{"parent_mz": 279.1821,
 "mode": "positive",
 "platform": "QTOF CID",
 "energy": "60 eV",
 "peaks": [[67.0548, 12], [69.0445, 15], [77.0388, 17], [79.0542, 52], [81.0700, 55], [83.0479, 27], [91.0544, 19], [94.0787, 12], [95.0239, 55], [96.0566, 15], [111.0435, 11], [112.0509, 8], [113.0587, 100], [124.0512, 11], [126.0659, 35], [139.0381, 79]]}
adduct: [M+H]+
precursor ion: C14H23N4O2+
formula: C14H22N4O2
smiles: COc1nn(C)cc1NC(=O)NCC1CCC=CCC1
